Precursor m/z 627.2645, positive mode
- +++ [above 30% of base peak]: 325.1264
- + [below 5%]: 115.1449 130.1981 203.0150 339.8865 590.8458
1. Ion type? [2M+Na]+
2. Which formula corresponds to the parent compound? C15H18N4O3
3. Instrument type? Bruker timsTOF Pro 2
4. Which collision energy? 40 eV
5. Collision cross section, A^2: 255.3
